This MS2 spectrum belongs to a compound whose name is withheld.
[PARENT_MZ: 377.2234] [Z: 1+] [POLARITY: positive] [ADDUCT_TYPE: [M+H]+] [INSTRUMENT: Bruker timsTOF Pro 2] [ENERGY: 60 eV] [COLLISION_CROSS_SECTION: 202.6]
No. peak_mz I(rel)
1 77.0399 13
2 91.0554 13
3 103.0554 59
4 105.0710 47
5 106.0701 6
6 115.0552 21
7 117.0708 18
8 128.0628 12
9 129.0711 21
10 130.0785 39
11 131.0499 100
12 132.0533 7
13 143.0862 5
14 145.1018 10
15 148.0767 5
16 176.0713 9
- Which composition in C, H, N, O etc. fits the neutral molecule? C24H28N2O2
- Annotation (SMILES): Cc1ccccc1C1CC(N(C(=O)c2ccc(CCC(N)=O)cc2)C2CC2)C1
- Proposed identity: 4-(2-carbamoylethyl)-N-cyclopropyl-N-[3-(2-methylphenyl)cyclobutyl]benzamide
